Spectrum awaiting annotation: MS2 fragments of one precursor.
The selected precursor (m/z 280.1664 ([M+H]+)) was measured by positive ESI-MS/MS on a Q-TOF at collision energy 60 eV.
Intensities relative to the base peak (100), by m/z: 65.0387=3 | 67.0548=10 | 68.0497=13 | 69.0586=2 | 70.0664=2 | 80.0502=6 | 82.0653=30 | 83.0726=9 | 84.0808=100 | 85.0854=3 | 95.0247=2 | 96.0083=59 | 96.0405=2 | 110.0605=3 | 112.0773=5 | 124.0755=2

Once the [M+H]+ adduct is accounted for, M = 280.1664 - 1.0073 = 279.1591 Da.
12 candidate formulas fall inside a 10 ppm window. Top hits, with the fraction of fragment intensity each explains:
C14H21N3O3 +3.0 ppm, 99%
C12H18FN7 -5.9 ppm, 72%
C9H22ClN7O +6.0 ppm, 92%
C8H22N7O2P +6.7 ppm, 74%
C9H19F2N7O -10.0 ppm, 74%
Fragment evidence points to C14H21N3O3; deviation +3.0 ppm, 6 rings plus double bonds.
Assigned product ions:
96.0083 C4H2NO2+, loss of C10H20N2O
84.0808 C5H10N+, loss of C9H12N2O3; tetrahydropyridinium (piperidine type)
83.0726 C5H9N+, loss of C9H13N2O3
82.0653 C5H8N+, loss of C9H14N2O3
80.0502 C5H6N+, loss of C9H16N2O3
68.0497 C4H6N+, loss of C10H16N2O3
67.0548 C5H7+, loss of C9H15N3O3
Pieces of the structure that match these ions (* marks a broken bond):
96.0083 *C(=O)c1ccon1
84.0808 *C1CCN(*)CC1
83.0726 *C1CCN(*)CC1
82.0653 *C1CCN(*)CC1
Record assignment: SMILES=CC(C)CC(=O)N1CCC(NC(=O)c2ccon2)CC1; formula=C14H21N3O3
